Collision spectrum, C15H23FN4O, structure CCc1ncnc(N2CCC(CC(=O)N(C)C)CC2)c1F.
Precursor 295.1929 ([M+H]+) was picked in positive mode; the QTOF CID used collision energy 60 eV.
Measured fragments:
strong (>30%): 72.0444 154.0779
medium (5-30%): 79.0544 80.0494 112.0436 125.0517 126.0589 127.0544 127.0666 139.0543 140.0624 142.0781 143.0618 178.0774 191.0852 206.1091
Ion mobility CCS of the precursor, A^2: 171.6
